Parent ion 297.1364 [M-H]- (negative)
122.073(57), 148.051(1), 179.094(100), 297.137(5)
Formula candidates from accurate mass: C8H20ClFN8O (+1.4 ppm), C16H18N4O2 (+2.3 ppm), C13H22ClF3N2 (+4.4 ppm), C15H22O6 (+6.8 ppm), C9H23FN6S2 (+9.1 ppm); 29 CHNOPSFCl formulas within 10 ppm. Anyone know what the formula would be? C16H18N4O2. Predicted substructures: amide; benzene ring; pyrazole. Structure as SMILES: C1(c2cc(NC(=O)CNC(=O)Cc3ccccc3)[nH]n2)CC1. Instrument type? Bruker timsTOF Pro 2. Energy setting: stepped 20/40/60 eV. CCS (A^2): 180.5.
